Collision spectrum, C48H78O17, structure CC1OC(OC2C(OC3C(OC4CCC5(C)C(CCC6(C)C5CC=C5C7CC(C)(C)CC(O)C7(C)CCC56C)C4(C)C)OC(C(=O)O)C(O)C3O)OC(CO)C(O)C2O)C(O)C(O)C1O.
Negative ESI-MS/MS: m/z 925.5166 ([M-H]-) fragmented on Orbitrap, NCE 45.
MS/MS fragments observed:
<mz>59.013 71.014 73.029 75.008 85.029 89.024 95.013 99.008 101.024 113.024 115.040 131.035 143.035 161.045 163.061 205.071</mz>
<intensity>0.81 1.00 0.30 0.39 0.71 0.42 0.22 0.44 0.74 0.67 0.40 0.33 0.53 0.20 0.19 0.30</intensity>
<label>"C2H3O2-" "C3H3O2-" "C3H5O2-" "C2H3O3-" "C4H5O2-" "C3H5O3-" "C5H3O2-" "C4H3O3-" "C4H5O3-" "C5H5O3-" "C5H7O3-" "C5H7O4-" "C6H7O4-" "C6H9O5-" "C6H11O5-" "C8H13O6-"</label>
